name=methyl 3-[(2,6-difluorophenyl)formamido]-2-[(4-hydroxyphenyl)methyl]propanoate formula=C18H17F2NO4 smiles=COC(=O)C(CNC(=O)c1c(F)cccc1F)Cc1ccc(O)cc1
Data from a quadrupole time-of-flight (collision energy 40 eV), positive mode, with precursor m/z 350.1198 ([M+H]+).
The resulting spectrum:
LARGE [above 30% of base peak]: [105.0705, 107.0495 [C7H7O+], 133.0653 [C9H9O+], 141.0152 [C7H3F2O+], 161.0604]
MEDIUM [5-30%]: [158.0417 [C7H6F2NO+]]
SMALL [below 5%]: [77.0391 [C6H5+], 79.0545 [C6H7+], 103.0548 [C8H7+], 115.0549]
